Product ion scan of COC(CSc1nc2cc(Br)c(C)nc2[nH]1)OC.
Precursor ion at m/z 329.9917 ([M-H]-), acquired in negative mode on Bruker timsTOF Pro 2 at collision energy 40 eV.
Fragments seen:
241.940 999 C7H5BrN3S-
265.940 874 C9H5BrN3S-
78.919 708 Br-
254.947 629
240.932 584
253.939 329 C8H5BrN3S-
175.021 167
297.968 113 C10H9BrN3OS-
282.943 96
186.014 88
Collision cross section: 166.8
